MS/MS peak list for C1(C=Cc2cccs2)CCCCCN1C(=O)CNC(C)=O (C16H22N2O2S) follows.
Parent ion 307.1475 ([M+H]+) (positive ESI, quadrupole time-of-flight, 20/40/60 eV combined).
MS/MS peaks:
strong (>30%): 208.116 97.011 191.090 123.027 98.097
medium (5-30%): 265.137 149.042 111.026 79.055 110.097 100.040 115.055 135.027 210.115 81.070 91.054
CCS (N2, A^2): 166.8
